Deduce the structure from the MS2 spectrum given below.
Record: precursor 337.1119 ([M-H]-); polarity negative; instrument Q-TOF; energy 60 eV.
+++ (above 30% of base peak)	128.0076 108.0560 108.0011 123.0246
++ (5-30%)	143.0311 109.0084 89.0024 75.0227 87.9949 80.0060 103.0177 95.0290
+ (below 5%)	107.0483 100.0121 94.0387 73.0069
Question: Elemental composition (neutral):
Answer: C15H16F2N4O3
Question: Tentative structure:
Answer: N(CC1CCC(c2ncn[nH]2)O1)C(=O)c1c(F)ccc(OC)c1F
Question: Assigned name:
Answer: 2,6-difluoro-3-methoxy-N-{[(2R,5S)-5-(1H-1,2,4-triazol-5-yl)oxolan-2-yl]methyl}benzamide
